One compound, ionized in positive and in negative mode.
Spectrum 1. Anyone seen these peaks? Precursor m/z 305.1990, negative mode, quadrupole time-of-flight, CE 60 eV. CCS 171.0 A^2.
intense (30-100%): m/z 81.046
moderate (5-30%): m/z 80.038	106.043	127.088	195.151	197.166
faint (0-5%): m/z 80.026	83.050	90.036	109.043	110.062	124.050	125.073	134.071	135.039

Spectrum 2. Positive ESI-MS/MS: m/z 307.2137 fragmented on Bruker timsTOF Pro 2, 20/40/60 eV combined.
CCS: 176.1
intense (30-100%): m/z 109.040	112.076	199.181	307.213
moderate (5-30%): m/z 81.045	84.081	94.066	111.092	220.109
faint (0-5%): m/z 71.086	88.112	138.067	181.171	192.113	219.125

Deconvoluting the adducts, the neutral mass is 306.2063 from 305.1990 as [M-H]-; 306.2064 from 307.2137 as [M+H]+.
FORMULA: C16H26N4O2
FRAGMENTS: from the [M+H]+ precursor, 199.181 C11H23N2O+; 112.076 C6H10NO+; 109.040 C5H5N2O+; 84.081 C5H10N+; 81.045 C4H5N2+
SMILES: Cc1nc(C(=O)N2CCC(C(=O)NC(C)C(C)C)CC2)c[nH]1
